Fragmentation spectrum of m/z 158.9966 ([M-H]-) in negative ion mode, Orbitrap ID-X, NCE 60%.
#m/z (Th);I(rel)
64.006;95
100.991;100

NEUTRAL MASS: 160.0040
FORMULA: C5H5ClN2O2
GROUPS: carboxylic acid, pyrazole, aryl chloride
SMILES: O=C(O)Cn1cc(Cl)cn1
